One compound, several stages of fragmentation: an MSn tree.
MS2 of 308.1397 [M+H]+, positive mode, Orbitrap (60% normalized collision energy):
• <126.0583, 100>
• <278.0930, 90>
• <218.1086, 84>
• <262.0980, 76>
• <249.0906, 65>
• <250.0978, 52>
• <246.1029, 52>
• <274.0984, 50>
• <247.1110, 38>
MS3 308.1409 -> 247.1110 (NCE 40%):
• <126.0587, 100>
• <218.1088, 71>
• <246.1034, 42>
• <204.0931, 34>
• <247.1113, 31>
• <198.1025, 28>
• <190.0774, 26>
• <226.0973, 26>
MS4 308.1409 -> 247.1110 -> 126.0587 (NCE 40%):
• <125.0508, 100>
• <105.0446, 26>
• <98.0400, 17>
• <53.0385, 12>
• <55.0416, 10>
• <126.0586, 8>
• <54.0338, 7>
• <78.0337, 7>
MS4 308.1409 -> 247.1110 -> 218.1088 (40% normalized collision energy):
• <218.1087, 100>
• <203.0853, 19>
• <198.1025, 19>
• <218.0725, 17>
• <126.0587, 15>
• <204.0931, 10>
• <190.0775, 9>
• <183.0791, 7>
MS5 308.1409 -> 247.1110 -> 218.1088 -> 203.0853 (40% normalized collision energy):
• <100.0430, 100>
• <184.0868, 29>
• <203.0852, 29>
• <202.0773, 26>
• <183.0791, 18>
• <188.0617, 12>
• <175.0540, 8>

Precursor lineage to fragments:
C15H19FN3O3+ -(C2H5O2)-> C13H14FN3O+ -(C7H7NO)-> C6H7FN2+
C15H19FN3O3+ -(C2H5O2)-> C13H14FN3O+ -(CHO)-> C12H13FN3+ -(CH3)-> C11H10FN3+
Q: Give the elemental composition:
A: C15H18FN3O3
Q: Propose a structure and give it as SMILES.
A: CCc1ncnc(Nc2cc(OC)c(OC)c(OC)c2)c1F
